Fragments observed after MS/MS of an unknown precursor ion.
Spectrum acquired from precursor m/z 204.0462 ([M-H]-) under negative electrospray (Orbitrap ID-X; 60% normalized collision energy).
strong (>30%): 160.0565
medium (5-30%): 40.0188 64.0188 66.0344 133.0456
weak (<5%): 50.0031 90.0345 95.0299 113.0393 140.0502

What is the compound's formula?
C11H8FNO2
Any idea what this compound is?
4-(4-fluorophenyl)-1H-pyrrole-3-carboxylic acid
Annotation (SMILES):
O=C(O)c1c[nH]cc1-c1ccc(F)cc1
